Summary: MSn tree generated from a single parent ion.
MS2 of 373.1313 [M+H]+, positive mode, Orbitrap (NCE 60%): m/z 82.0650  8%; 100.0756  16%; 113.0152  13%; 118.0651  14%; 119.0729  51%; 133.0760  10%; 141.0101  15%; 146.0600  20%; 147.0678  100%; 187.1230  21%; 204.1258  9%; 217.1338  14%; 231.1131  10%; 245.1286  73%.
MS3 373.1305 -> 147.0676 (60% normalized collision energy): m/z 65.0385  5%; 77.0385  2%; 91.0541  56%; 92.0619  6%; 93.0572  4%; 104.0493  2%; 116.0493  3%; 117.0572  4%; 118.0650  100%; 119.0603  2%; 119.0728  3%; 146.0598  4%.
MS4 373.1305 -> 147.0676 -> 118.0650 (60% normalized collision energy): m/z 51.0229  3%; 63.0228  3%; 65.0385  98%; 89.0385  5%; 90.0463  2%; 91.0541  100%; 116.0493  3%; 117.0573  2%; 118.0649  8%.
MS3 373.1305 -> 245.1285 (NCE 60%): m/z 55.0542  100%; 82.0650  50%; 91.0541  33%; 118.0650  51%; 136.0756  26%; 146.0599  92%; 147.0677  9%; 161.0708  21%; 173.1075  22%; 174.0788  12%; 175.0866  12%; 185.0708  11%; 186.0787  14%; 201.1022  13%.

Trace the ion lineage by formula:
C20H22ClN2O3+ -(C6H5ClO)-> C14H17N2O2+
Formula: C20H21ClN2O3
Smiles: Cc1ccc(NC(=O)COc2ccc(Cl)cc2)cc1N1CCCCC1=O
